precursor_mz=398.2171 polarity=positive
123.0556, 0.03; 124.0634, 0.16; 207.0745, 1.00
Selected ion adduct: [M+H]+
What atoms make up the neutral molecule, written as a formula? C19H26F3N5O
Annotate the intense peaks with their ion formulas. 207.0745 C8H10F3N2O+
What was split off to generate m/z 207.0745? C11H17N3
What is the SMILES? Cc1cccc(NCC2CCN(Cc3c(C)nn(C)c3OCC(F)(F)F)C2)n1
Which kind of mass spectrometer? Bruker timsTOF Pro 2
Energy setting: 40 eV
CCS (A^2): 186.0
